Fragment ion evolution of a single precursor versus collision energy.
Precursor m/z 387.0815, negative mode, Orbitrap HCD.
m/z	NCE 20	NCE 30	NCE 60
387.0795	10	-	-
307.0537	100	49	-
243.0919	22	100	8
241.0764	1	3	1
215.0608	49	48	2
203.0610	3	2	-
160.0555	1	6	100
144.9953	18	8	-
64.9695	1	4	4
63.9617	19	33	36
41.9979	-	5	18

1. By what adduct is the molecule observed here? [M-H]-
2. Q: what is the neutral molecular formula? C19H17FN2O4S
3. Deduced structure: O=C(c1cc(-c2ccc(F)cc2)c[nH]1)N1CC(S(=O)(=O)Cc2ccco2)C1
